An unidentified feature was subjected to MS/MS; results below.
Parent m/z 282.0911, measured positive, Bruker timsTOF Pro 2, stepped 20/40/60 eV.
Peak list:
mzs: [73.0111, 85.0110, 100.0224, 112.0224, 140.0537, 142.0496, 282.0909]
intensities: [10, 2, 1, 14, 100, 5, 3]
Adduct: [M+H]+
Formula: C12H15N3O3S
Groups: amide, methoxy, thiazole
Smiles: CCC(NC(=O)c1cc(OC)no1)c1ncc(C)s1
